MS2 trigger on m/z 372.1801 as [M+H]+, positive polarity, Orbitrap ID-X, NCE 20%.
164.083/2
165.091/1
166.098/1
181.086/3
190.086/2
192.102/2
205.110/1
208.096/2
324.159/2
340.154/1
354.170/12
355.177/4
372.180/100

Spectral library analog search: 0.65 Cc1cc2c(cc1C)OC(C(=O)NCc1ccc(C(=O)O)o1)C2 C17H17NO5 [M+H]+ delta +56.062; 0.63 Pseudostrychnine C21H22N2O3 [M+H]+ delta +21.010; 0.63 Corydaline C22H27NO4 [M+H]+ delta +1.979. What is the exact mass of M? 371.1733. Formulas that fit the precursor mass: C21H25NO5 (-1.2 ppm), C14H22FN7O4 (+2.9 ppm), C11H27Cl2N9O (+3.4 ppm), C16H28F3NO3S (-3.7 ppm); 29 CHNOPSFCl formulas within 5 ppm. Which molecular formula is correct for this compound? C21H25NO5. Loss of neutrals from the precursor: H2O (water) to 354.170. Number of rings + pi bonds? 10. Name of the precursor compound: Corynoxidine. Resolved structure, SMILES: COc1cc2c(cc1OC)C1Cc3ccc(OC)c(OC)c3C[N+]1([O-])CC2.
